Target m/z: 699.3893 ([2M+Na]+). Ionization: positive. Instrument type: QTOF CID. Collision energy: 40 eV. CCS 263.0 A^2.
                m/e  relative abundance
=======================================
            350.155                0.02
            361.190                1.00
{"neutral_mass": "338.1994", "formula": "C21H26N2O2"}
